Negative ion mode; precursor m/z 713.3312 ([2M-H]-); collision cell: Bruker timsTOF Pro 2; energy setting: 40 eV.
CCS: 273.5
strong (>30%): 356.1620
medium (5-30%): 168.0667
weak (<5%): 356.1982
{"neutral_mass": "357.1689", "formula": "C19H23N3O4", "groups": "carboxylic acid; nitrile; urea; benzene ring; morpholine", "smiles": "N#Cc1cccc(C2CN(C(=O)NC3CCC(C(=O)O)CC3)CCO2)c1"}
